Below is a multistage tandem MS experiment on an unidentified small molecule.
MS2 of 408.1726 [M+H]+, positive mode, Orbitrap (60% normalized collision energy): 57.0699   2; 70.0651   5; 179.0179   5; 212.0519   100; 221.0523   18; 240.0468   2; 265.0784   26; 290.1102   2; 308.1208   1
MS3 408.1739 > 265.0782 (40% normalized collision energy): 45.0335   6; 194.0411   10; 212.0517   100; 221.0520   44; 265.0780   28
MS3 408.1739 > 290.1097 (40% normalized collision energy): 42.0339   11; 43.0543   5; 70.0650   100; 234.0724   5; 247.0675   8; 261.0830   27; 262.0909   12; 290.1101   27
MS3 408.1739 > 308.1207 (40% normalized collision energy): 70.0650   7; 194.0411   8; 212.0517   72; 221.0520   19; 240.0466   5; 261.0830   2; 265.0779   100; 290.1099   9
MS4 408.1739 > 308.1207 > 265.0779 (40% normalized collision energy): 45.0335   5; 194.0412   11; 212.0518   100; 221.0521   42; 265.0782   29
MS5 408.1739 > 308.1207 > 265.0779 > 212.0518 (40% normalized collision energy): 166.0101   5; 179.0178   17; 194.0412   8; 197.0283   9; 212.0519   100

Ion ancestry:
C20H24F2N3O4+ -(C7H13NO2)-> C13H11F2N2O2+
C20H24F2N3O4+ -(C5H10O3)-> C15H14F2N3O+
C20H24F2N3O4+ -(C5H8O2)-> C15H16F2N3O2+ -(C2H5N)-> C13H11F2N2O2+
{"formula": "C20H23F2N3O4", "smiles": "COc1cc(C(=O)N2CCN(C(=O)OC(C)(C)C)CC2)nc2c(F)cc(F)cc12"}
